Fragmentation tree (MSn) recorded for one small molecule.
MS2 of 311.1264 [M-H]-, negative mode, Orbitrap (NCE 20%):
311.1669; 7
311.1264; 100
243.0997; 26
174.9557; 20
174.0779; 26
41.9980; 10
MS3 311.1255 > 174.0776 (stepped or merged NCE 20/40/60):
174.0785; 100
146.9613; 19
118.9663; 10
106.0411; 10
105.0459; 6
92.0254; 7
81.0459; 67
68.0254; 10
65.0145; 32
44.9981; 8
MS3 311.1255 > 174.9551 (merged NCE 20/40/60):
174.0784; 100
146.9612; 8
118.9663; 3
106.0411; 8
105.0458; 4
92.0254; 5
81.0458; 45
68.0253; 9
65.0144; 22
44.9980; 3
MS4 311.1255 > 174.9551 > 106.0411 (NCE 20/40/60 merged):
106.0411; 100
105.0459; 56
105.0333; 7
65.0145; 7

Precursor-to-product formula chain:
C15H15N6O2- -(C7H7NO2)-> C8H8N5-
Q: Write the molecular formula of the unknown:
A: C15H16N6O2
Q: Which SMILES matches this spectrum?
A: Cc1nccn1-c1cc(NCCNC(=O)c2ccco2)ncn1
